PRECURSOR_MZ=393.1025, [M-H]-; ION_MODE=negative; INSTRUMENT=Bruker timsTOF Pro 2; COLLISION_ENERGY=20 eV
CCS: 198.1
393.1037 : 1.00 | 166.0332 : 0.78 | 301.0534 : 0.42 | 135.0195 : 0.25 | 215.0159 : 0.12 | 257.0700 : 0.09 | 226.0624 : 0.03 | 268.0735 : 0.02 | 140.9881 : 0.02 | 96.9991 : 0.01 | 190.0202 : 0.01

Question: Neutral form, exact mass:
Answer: 394.1100
Question: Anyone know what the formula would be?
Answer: C20H18N4O3S
Question: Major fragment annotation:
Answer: 226.0624 C12H8N3O2-; 166.0332 C8H8NOS-; 135.0195 C6H3N2O2-
Question: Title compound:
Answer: 5-cyclopropaneamido-N-{3-[(pyridin-4-yl)methoxy]pyridin-2-yl}thiophene-2-carboxamide
Question: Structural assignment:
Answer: O=C(Nc1ncccc1OCc1ccncc1)c1ccc(NC(=O)C2CC2)s1
